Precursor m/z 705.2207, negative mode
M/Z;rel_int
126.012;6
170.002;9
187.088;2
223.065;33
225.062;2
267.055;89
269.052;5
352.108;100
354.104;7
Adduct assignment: [2M-H]-
Monoisotopic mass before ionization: 353.1142
Formula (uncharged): C16H20ClN3O4
Detected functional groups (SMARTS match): carboxylic acid; amide; urea; benzene ring; pyrrolidine; aryl chloride
Report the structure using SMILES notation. CC(C)NC(=O)N1CCCC1C(=O)Nc1ccc(Cl)c(C(=O)O)c1
Which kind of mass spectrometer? Bruker timsTOF Pro 2
CE: 20/40/60 eV combined
Collision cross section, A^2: 255.6
